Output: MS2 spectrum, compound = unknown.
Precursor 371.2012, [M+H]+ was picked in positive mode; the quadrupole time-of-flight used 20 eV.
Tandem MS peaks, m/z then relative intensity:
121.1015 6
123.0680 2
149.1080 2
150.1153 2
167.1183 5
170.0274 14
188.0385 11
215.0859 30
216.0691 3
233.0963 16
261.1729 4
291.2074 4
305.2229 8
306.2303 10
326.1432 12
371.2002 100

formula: C18H30N2O4S
smiles: O=S1(=O)CCC(C(=O)N(C)C)C12CN(C(=O)CCCC1CCCC1)C2
